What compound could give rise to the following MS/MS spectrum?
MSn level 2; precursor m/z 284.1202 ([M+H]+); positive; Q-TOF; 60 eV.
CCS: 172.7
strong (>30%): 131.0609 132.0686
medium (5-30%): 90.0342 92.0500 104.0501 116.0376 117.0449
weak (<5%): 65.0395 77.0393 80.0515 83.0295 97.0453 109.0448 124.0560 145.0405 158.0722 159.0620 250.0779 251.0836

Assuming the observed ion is [M+H]+, M is 284.1202 - 1.0073 = 283.1129 Da.
Elemental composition C16H14FN3O (+2.9 ppm, RDBE 11), picked from 21 formulas within 10 ppm.
Main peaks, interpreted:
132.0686 C8H8N2+, loss of C8H7FNO
131.0609 C8H7N2+, loss of C8H8FNO
117.0449 C7H5N2+, loss of C9H10FNO
92.0500 C6H6N+, loss of C10H9FN2O
90.0342 C6H4N+, loss of C10H11FN2O
For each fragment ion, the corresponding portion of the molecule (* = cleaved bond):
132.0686 *c1ccc2c(c1)ncn2C
131.0609 *c1ccc2c(c1)ncn2C
117.0449 *c1ccc2c(c1)ncn2*
This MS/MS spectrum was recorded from Cc1ccc(F)cc1NC(=O)c1ccc2c(c1)ncn2C, which has the formula C16H14FN3O.
